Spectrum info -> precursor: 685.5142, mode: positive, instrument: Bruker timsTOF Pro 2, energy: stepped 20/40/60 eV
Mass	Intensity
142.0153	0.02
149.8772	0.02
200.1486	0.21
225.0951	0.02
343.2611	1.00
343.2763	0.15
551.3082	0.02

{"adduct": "[2M+H]+", "formula": "C19H30N6", "precursor_ion": "C38H61N12+"}
